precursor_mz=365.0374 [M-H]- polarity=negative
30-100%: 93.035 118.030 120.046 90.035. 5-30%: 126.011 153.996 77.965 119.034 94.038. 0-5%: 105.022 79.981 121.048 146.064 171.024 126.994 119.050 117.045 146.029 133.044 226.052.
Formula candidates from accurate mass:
C15H13ClFN4O2P (-0.5 ppm), C16H15ClN2O4S (+1.6 ppm), C14H17ClF2N2OS2 (+2.2 ppm), C11H15FN4O5S2 (-5.8 ppm), C15H10N8S2 (-6.3 ppm); 170 CHNOPSFCl formulas within 10 ppm
Give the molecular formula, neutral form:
C16H15ClN2O4S
Loss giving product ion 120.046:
C9H8ClNO3S
Unsaturation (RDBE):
10
What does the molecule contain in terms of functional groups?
amide; sulfonamide; benzene ring; aryl chloride
Identified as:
2-chloro-N-(3,4-dihydro-2H-1-benzopyran-4-yl)-4-sulfamoylbenzamide
Putative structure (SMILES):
NS(=O)(=O)c1ccc(C(=O)NC2CCOc3ccccc32)c(Cl)c1
Which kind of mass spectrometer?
Bruker timsTOF Pro 2
CE:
60 eV
Collision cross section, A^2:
190.5
